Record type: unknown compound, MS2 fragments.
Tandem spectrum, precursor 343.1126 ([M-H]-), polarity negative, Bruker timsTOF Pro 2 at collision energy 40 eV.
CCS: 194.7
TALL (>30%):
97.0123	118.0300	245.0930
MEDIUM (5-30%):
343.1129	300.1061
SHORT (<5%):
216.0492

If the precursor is [M-H]-, then M = 343.1126 + 1.0073 = 344.1199 Da.
At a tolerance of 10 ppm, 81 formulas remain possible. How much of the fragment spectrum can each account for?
C11H20N8OS2 -0.8 ppm, 100%
C18H20N2O3S +1.2 ppm, 100%
C13H15F3N6O2 -2.9 ppm, 100%
C18H20N2O3S and C11H20N8OS2 tie on the fragments. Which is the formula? C18H20N2O3S (+1.2 ppm, RDBE 10).
Identify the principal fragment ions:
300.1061 C17H18NO2S-, loss of isocyanic acid (CHNO)
245.0930 C13H13N2O3-, loss of C5H6S
216.0492 C12H10NOS-, loss of C6H9NO2
118.0300 C7H4NO-, loss of C11H15NO2S
97.0123 C5H5S-, loss of C13H14N2O3
Give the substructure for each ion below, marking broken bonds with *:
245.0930 *C(=O)Nc1ccc(C(=O)NC2CCOCC2)cc1
216.0492 *c1ccc(NC(=O)c2cscc2C)cc1
97.0123 *c1cscc1C
Assigned: 4-methyl-N-{4-[(oxan-4-yl)carbamoyl]phenyl}thiophene-3-carboxamide / C18H20N2O3S / Cc1cscc1C(=O)Nc1ccc(C(=O)NC2CCOCC2)cc1
